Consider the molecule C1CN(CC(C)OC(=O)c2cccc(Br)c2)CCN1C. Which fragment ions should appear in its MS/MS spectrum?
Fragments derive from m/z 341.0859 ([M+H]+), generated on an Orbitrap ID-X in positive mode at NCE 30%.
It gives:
Big peaks (over 30%): 341.086 [C15H22BrN2O2+], 240.986 [C10H10BrO2+], 182.944 [C7H4BrO+], 141.138 [C8H17N2+]
Mid-size peaks (5 to 30%): 98.096 [C6H12N+], 70.065 [C4H8N+]
Small peaks (up to 5%): 98.084 [C5H10N2+]
